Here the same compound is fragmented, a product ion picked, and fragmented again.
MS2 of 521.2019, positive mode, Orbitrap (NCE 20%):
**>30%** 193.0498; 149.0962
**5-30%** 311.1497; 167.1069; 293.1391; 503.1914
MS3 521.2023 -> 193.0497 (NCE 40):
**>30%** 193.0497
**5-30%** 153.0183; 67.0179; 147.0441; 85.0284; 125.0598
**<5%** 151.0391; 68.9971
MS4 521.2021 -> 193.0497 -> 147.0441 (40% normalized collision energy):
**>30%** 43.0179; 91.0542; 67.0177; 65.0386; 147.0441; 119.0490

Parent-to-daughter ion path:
C26H33O11+ -(C16H24O7)-> C10H9O4+ -(CH2O2)-> C9H7O2+
Q: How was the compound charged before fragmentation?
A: [M+H]+
Q: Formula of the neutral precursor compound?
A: C26H32O11
Q: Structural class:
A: Lipids and lipid-like molecules / Saccharolipids
Q: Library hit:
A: cypellocarpin C
Q: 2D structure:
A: Cc1cc(=O)c2c(O)cc(OC3OC(COC(=O)C4=CCC(C(C)(C)O)CC4)C(O)C(O)C3O)cc2o1
Q: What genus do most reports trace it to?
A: Eucalyptus
